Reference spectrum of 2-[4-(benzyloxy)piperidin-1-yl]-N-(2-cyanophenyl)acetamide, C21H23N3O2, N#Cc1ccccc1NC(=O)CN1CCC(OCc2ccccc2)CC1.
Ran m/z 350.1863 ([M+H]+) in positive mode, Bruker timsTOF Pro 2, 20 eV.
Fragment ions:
dominant: m/z 91.0545 [C7H7+]	242.1297 [C14H16N3O+]	350.1866 [C21H24N3O2+]
intermediate: m/z 96.0810 [C6H10N+]	114.0918 [C6H12NO+]	204.1390 [C13H18NO+]	258.1241 [C14H16N3O2+]
minor: m/z 98.0965 [C6H12N+]	131.0609 [C8H7N2+]	188.0829 [C10H10N3O+]	240.1138 [C14H14N3O+]
CCS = 192.3
